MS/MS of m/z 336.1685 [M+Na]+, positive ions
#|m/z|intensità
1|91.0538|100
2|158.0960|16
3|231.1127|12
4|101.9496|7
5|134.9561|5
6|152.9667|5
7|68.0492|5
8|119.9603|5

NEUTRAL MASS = 313.1790
FORMULA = C18H23N3O2
FRAGMENTS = 231.1127 C13H15N2O2+, 158.0960 C11H12N+, 91.0538 C7H7+, 68.0492 C4H6N+
DIAGNOSTIC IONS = 91.0538 = benzyl/tropylium
SMILES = CC(C)(C)OC(=O)N1CC2CC1C(C#N)N2Cc1ccccc1
INSTRUMENT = Orbitrap ID-X
COLLISION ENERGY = 60% (normalized)
